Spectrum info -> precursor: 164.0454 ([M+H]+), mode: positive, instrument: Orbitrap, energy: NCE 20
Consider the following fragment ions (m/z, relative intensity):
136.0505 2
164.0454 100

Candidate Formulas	C7H5N3O2 (-0.3 ppm)
Formula	C7H5N3O2
Smiles	O=C(O)c1ccc2nncn2c1
Name	[1,2,4]triazolo[4,3-a]pyridine-6-carboxylic acid
